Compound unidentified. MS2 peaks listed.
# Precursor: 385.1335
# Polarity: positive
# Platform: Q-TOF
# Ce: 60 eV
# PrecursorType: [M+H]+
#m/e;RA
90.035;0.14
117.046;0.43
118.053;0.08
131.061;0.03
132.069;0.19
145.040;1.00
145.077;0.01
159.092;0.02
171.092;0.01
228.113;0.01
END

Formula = C19H20N4O3S
Smiles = O=C(c1cn2ccccc2n1)N1CCCC(S(=O)(=O)Nc2ccccc2)C1
Name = 1-{imidazo[1,2-a]pyridine-2-carbonyl}-N-phenylpiperidine-3-sulfonamide
